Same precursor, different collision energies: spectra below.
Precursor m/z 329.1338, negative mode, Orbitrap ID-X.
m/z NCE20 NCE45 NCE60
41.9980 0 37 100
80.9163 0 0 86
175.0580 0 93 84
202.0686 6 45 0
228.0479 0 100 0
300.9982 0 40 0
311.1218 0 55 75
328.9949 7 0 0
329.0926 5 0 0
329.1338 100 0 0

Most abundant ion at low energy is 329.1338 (C18H21N2O2S-); at high energy it is 41.9980 (CNO-).
Adduct: [M-H]-
Formula: C18H22N2O2S
Smiles: Cc1c(Cc2ccccc2)sc(NC(=O)C(C)(C)C)c1C(N)=O
